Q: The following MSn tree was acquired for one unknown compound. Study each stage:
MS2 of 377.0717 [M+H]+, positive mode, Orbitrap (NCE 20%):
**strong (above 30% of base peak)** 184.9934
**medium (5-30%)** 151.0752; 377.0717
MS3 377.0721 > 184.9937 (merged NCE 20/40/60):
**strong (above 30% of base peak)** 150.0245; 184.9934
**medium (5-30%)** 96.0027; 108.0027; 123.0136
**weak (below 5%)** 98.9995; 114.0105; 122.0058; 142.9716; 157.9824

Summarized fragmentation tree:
C18H18ClN2O3S+ -(C11H12O3)-> C7H6ClN2S+
{"formula": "C18H17ClN2O3S", "class": "Benzenoids > Benzene and substituted derivatives > Methoxybenzenes", "smiles": "COc1ccc(CCC(=O)Nc2nc3ccc(Cl)cc3s2)cc1OC"}
